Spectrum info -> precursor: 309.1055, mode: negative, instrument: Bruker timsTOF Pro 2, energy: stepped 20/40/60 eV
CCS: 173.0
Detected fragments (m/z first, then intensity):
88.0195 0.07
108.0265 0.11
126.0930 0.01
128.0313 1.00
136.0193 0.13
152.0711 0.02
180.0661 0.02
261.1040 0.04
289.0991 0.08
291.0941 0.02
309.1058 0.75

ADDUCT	[M-H]-
FORMULA	C15H16F2N2O3
SMILES	CC1OC2(C)CC1(NC(=O)C(=O)Nc1cccc(F)c1F)C2
